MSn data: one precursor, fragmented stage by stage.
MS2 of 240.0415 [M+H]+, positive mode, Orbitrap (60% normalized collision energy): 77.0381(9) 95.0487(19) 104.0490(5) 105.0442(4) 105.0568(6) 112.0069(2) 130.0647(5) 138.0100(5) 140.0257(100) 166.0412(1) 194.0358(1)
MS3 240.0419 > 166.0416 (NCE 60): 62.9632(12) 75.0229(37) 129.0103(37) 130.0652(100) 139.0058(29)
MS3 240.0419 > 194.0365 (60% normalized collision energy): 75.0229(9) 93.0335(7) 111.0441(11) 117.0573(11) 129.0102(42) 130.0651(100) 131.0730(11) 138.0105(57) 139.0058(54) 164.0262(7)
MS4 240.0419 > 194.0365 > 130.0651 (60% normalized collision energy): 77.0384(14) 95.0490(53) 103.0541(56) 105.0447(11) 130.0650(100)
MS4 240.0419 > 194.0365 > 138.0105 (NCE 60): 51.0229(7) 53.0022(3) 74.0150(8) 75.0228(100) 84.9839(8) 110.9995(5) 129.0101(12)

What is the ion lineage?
C11H11ClNO3+ -(C2H2O3)-> C9H9ClN+
C11H11ClNO3+ -(CH2O2)-> C10H9ClNO+ -(CHClO)-> C9H8N+
C11H11ClNO3+ -(CH2O2)-> C10H9ClNO+ -(C3H4O)-> C7H5ClN+
Q: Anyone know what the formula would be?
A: C11H10ClNO3
Q: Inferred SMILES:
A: O=C(O)C1CC(=O)N(c2ccccc2Cl)C1
